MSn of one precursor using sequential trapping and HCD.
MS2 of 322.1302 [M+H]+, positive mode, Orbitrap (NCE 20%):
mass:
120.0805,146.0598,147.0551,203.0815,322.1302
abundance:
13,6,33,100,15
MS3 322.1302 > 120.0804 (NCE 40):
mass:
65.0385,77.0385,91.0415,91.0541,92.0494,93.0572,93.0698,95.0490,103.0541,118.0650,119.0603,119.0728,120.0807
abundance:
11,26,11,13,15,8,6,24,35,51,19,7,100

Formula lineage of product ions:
C17H16N5O2+ -(C9H6N4O2)-> C8H10N+
FORMULA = C17H15N5O2
SMILES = O=C(Cn1nnn(-c2ccccc2)c1=O)N1CCc2ccccc21
